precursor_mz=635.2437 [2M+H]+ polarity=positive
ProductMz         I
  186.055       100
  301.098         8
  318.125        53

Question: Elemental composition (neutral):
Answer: C16H16FN3O3
Question: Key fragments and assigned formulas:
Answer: 318.125 C16H17FN3O3+, 301.098 C16H14FN2O3+, 186.055 C11H8NO2+
Question: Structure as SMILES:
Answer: Cn1cc(C(=O)N2CC(F)CC2C(N)=O)c2ccccc2c1=O
Question: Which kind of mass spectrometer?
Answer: Bruker timsTOF Pro 2
Question: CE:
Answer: stepped 20/40/60 eV
Question: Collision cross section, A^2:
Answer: 232.1
